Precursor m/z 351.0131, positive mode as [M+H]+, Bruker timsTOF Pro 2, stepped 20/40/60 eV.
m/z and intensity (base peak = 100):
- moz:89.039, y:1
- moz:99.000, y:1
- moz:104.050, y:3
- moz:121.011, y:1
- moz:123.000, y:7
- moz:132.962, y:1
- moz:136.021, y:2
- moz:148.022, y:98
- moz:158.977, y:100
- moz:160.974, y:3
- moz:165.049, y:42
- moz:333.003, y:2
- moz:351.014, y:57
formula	C16H12Cl2N2OS
smiles	O=C(Cc1c(Cl)cccc1Cl)NCc1nc2ccccc2s1
